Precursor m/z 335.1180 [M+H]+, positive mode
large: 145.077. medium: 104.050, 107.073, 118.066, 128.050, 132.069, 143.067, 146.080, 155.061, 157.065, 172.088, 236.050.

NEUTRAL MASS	334.1100
FORMULA	C15H18N4O3S
FRAGMENTS	236.050 C10H10N3O2S+, 157.065 C11H9O+, 155.061 C10H7N2+, 145.077 C9H9N2+, 132.069 C8H8N2+, 128.050 C9H6N+, 118.066 C8H8N+, 104.050 C7H6N+
RDBE	9
SMILES	O=C1CCCCN1Cc1cccc(NS(=O)(=O)c2cn[nH]c2)c1
INSTRUMENT	Bruker timsTOF Pro 2
COLLISION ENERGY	40 eV
CCS	174.6
